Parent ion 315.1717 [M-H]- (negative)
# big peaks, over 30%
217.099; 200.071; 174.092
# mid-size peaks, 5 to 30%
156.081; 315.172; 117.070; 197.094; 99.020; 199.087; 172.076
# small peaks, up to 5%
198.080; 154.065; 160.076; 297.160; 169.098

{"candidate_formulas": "C18H24N2O3 (+0.9 ppm), C11H24N8OS (-1.3 ppm), C8H22F2N8O3 (+2.2 ppm), C11H21FN8O2 (+5.8 ppm); 24 CHNOPSFCl formulas within 10 ppm", "formula": "C18H24N2O3", "fragments": "217.099 C12H13N2O2-, 200.071 C12H10NO2-, 174.092 C11H12NO-", "smiles": "O=C(CNC(=O)c1ccc2c(c1)CCC2)NCC1CCCC1O", "instrument": "Bruker timsTOF Pro 2", "collision_energy": "40 eV", "ccs": "185.1"}
